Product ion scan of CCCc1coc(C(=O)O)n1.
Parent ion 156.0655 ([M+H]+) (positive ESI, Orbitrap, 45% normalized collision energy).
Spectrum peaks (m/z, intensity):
53.038	7
55.054	100
67.041	8
82.065	8
83.036	9
156.065	22
